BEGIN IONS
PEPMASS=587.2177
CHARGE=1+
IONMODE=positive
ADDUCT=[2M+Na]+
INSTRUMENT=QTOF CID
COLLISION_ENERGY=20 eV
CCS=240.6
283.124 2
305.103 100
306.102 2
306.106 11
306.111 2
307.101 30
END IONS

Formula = C14H19ClN2O2
